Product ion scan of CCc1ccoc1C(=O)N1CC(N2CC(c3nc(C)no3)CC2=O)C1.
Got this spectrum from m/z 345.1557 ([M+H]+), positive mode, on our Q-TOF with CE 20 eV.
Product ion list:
high (> 30 %) | 123.0448 [C7H7O2+]	178.0876 [C10H12NO2+]	206.0938 [C10H12N3O2+]	224.1035	345.1564 [C17H21N4O4+]
mid (5–30 %) | 151.0515 [C7H7N2O2+]	180.0778 [C8H10N3O2+]	205.1092 [C10H13N4O+]
